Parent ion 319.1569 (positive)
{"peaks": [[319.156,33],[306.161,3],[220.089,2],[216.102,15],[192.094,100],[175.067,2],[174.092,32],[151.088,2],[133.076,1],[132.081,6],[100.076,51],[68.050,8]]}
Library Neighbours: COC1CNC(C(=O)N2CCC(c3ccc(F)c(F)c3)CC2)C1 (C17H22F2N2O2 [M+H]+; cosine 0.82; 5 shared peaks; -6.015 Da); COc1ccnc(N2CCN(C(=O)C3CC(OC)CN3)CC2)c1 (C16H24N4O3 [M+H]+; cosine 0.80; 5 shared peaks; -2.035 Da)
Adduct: [M+H]+
Candidate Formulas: C16H19FN4O2 (+1.3 ppm), C19H18N4O (+4.9 ppm), C8H24ClFN8S (-6.6 ppm); 38 CHNOPSFCl formulas within 10 ppm
Formula: C16H19FN4O2
Smiles: COC1CNC(C(=O)Nc2cnn(-c3ccccc3F)c2C)C1
Instrument: Bruker timsTOF Pro 2
Collision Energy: 20 eV
Ccs: 175.9
